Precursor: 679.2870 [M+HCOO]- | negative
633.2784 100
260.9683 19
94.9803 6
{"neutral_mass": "634.2890", "formula": "C35H42N2O9", "class": "Alkaloids and derivatives > Yohimbine alkaloids", "np_class": "Alkaloids; Tryptophan alkaloids", "smiles": "COC(=O)C1C2CC3c4[nH]c5cc(OC)ccc5c4CCN3CC2CC(OC(=O)C=Cc2cc(OC)c(OC)c(OC)c2)C1OC", "name": "rescinnamine", "instrument": "Orbitrap ID-X", "collision_energy": "NCE 20"}
